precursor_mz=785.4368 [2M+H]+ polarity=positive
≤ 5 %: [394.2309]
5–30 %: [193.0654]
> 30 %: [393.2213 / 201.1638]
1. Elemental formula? C21H32N2O3S
2. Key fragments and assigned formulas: 201.1638 C15H21+
3. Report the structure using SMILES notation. CC(C)(C)c1ccc(C2(NC(=O)CN3CCS(=O)(=O)CC3)CCCC2)cc1
4. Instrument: Bruker timsTOF Pro 2
5. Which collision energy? 20 eV
6. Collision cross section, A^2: 279.9
